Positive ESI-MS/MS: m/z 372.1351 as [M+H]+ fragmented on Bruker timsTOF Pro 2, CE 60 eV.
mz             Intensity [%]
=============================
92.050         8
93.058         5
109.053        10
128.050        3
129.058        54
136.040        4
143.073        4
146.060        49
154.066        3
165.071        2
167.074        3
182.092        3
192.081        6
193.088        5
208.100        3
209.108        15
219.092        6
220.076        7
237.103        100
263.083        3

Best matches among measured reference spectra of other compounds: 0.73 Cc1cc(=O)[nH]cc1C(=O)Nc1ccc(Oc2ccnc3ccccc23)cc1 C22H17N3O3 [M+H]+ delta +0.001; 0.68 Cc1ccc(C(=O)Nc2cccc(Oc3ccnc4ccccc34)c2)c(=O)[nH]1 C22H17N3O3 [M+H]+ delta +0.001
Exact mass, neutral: 371.1270
Which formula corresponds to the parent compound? C22H17N3O3
Main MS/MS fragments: 237.103 C15H13N2O+, 146.060 C9H8NO+, 129.058 C9H7N+
Molecule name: 6-methyl-2-oxo-N-[4-(quinolin-4-yloxy)phenyl]-1,2-dihydropyridine-3-carboxamide
Annotated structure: Cc1ccc(C(=O)Nc2ccc(Oc3ccnc4ccccc34)cc2)c(=O)[nH]1
